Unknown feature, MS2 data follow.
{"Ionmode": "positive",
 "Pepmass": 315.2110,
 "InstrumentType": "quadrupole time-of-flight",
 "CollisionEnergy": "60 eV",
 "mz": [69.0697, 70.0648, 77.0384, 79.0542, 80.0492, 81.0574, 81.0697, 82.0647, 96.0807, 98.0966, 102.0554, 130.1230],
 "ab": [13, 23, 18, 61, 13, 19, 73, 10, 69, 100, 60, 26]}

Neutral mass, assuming [M+H]+: 315.2110 - 1.0073 = 314.2037 Da.
Accurate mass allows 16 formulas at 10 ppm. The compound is C16H30N2O2S (+2.9 ppm, 3 rings plus double bonds).
Fragment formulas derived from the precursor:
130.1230 C7H16NO+, loss of C9H15NOS
98.0966 C6H12N+, loss of C10H19NO2S
96.0807 C6H10N+, loss of C10H21NO2S
81.0697 C6H9+, loss of C10H22N2O2S
81.0574 C5H7N+, loss of C11H24NO2S
79.0542 C6H7+, loss of C10H24N2O2S
70.0648 C4H8N+, loss of C12H23NO2S
Rough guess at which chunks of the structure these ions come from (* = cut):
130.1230 *N1CCCC(COC)C1
81.0697 *C1CCCC(*)C1
81.0574 *C1CCCN(*)C1
79.0542 *C1CCCC(*)C1
ID: CCSC1CCCC(NC(=O)N2CCCC(COC)C2)C1  FORMULA: C16H30N2O2S
